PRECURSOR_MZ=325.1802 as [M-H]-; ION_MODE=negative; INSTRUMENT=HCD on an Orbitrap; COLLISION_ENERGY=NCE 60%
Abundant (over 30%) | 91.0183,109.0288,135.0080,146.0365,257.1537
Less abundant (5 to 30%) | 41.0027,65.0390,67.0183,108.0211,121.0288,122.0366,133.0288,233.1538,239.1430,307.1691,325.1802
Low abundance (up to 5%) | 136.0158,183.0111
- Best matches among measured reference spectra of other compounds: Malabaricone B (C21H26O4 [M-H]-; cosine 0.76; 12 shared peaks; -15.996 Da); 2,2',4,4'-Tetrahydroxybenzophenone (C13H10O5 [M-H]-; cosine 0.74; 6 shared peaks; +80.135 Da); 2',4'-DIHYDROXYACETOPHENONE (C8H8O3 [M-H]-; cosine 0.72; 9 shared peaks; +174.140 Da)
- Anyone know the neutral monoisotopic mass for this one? 326.1882
- Molecular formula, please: C21H26O3
- Formula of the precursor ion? C21H25O3-
- What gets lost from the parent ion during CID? H2O (water) to 307.1691
- Any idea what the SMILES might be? O=C(CCCCCCCCc1ccccc1)c1c(O)cccc1O
- What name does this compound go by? Malabaricone a
- Family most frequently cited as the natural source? Myristicaceae
